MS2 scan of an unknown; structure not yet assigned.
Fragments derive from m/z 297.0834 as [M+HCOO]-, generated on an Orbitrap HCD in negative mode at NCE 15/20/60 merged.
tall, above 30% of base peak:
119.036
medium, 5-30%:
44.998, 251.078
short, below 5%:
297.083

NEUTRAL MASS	252.0859
PRECURSOR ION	C11H13N4O6-
FRAGMENTS	251.078 C10H11N4O4-, 119.036 C4H7O4-
NEUTRAL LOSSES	CH2O2 (formic acid from the adduct) to 251.078
FORMULA	C10H12N4O4
RDBE	7
CLASS	Nucleosides, nucleotides, and analogues > Purine nucleosides
NP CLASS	Carbohydrates; Nucleosides
GROUPS	alcohol; imidazole; pyrimidine
SMILES	OCC1OC(n2cnc3cncnc32)C(O)C1O
NAME	Nebularine
REPORTED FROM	Phellinus igniarius, Streptomyces yokosukanensis, Streptomyces sparsogenes
